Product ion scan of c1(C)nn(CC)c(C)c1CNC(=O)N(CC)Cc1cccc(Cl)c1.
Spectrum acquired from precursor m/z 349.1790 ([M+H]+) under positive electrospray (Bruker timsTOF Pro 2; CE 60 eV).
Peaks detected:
68.0496 6
79.0542 3
82.0653 4
95.0605 6
96.0681 4
97.0761 10
109.0763 100
122.0837 3
123.0920 7
125.0155 15
125.1077 15
137.1078 39
152.0825 10
180.1137 22
Ion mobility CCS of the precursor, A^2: 178.6
